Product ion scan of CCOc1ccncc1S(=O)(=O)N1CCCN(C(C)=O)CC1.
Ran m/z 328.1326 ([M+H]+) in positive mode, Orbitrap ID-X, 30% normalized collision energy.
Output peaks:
328.1321:0.08 [C14H22N3O4S+]|300.1014:0.14 [C12H18N3O4S+]|286.1222:0.19 [C12H20N3O3S+]|258.0906:1.00 [C10H16N3O3S+]|201.0328:0.09 [C7H9N2O3S+]|171.0915:0.03|143.1177:0.02 [C7H15N2O+]|101.1072:0.06 [C5H13N2+]|58.0651:0.05 [C3H8N+]
